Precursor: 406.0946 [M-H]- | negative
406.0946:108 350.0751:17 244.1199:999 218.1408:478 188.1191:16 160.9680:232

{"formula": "C17H19Cl2N7O", "precursor_ion": "C17H18Cl2N7O-", "groups": "urea; pyridine; pyrazole; aryl chloride", "smiles": "Cc1nn(C)c2nc(NNC(=O)Nc3cc(Cl)nc(Cl)c3)cc(C(C)C)c12", "instrument": "Orbitrap ID-X", "collision_energy": "NCE 20"}
